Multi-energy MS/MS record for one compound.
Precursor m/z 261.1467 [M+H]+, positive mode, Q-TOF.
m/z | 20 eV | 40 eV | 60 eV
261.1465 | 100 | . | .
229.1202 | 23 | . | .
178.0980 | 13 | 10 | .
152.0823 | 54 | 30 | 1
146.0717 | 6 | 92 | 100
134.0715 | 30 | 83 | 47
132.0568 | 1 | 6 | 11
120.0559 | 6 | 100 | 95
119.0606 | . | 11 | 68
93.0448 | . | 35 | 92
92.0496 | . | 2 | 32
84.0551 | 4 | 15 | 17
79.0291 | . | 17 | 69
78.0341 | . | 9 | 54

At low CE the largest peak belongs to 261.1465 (C12H17N6O+); by high CE, 146.0717 (C8H8N3+) is largest.
Question: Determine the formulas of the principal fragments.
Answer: 229.1202 C11H13N6+; 178.0980 C9H12N3O+; 152.0823 C7H10N3O+; 146.0717 C8H8N3+; 134.0715 C7H8N3+; 132.0568 C7H6N3+; 120.0559 C6H6N3+; 119.0606 C7H7N2+
Question: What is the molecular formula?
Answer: C12H16N6O
Question: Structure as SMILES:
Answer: COC1CC(c2nc(C)n[nH]2)N(c2cnccn2)C1
